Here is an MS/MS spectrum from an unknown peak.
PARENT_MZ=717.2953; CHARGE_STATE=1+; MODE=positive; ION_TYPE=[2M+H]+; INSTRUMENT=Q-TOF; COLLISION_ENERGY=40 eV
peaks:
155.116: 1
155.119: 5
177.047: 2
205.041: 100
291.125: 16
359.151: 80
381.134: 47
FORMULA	C18H19FN4O3
SMILES	O=C(Cn1cnc2cccc(F)c2c1=O)N1CCN(C(=O)C2CC2)CC1
NAME	3-[2-(4-cyclopropanecarbonylpiperazin-1-yl)-2-oxoethyl]-5-fluoro-3,4-dihydroquinazolin-4-one
